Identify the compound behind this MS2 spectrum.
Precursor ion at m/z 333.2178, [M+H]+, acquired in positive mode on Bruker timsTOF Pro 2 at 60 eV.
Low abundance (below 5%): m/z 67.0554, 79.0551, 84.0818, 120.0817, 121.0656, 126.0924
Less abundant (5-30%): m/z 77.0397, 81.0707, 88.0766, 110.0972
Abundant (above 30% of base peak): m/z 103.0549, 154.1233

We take [M+H]+, so the intact neutral weighs 333.2178 - 1.0073 = 332.2105 Da.
Taking C19H28N2O3 from the 18 candidates at 10 ppm (+1.6 ppm error, RDBE 7).
Subformula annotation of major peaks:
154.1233 C9H16NO+, loss of C10H13NO2
110.0972 C7H12N+, loss of C12H17NO3
103.0549 C8H7+, loss of C11H22N2O3
88.0766 C4H10NO+, loss of C15H19NO2
81.0707 C6H9+, loss of C13H20N2O3
79.0551 C6H7+, loss of C13H22N2O3
77.0397 C6H5+, loss of C13H24N2O3; phenyl
Substructure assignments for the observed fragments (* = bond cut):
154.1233 *C1(N2CCOCC2)CCCC1
103.0549 *CC(*)c1ccccc1
88.0766 *N1CCOCC1
81.0707 *CC1(*)CCCC1
Correct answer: O=C(CC1(N2CCOCC2)CCCC1)NC(CO)c1ccccc1 with formula C19H28N2O3
